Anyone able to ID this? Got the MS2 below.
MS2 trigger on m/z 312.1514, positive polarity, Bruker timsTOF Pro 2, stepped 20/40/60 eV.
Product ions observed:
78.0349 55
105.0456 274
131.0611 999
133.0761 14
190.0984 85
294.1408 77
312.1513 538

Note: [M+H]+ assumed; M = 312.1514 - 1.0073 = 311.1441 Da.
Of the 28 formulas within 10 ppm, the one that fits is C18H18FN3O (+2.4 ppm, RDBE 11).
Explaining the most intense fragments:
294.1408 C18H17FN3+, loss of water (H2O)
190.0984 C10H12N3O+, loss of C8H7F
Hence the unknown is OC1CC(c2ccc(F)cc2)N(Cc2cn3ccccc3n2)C1, corresponding to C18H18FN3O.
